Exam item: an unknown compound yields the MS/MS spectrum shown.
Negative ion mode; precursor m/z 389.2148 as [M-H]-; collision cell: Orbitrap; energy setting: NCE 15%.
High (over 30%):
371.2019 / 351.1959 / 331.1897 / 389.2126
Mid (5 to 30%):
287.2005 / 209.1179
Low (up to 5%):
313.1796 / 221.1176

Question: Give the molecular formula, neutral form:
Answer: C20H32F2O5
Question: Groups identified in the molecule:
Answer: carboxylic acid; ketone; alcohol
Question: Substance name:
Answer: Lubiprostone
Question: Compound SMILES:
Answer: CCCCC(F)(F)C1(O)CCC2C(CC(=O)C2CCCCCCC(=O)O)O1
